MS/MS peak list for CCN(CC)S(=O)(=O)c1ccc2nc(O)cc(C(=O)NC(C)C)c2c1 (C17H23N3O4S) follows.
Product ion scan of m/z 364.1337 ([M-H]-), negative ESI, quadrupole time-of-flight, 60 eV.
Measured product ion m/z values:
114.0347 ... 3 <C8H4N-> / 115.0428 ... 11 <C8H5N-> / 128.0309 ... 3 / 143.0378 ... 100 / 185.0358 ... 6 <C10H5N2O2-> / 186.0438 ... 4 <C10H6N2O2-> / 228.0901 ... 39 <C13H12N2O2-> / 244.0877 ... 5
Ion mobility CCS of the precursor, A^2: 197.0
